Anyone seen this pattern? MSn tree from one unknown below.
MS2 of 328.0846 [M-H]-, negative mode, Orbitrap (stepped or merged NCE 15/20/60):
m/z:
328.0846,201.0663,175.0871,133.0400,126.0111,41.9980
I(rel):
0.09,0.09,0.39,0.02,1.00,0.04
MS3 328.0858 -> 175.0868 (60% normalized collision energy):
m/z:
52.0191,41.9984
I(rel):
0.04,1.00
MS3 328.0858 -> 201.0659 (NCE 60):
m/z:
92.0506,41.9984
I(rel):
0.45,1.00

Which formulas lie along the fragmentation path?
C17H15ClN3O2- -(C7H4ClNO)-> C10H11N2O-
C17H15ClN3O2- -(C6H6ClN)-> C11H9N2O2-
1. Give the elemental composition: C17H16ClN3O2
2. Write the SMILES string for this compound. O=C(Nc1ccc(Cl)cc1)Nc1ccc(N2CCCC2=O)cc1
3. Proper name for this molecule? 1-(4-chlorophenyl)-3-[4-(2-oxopyrrolidin-1-yl)phenyl]urea
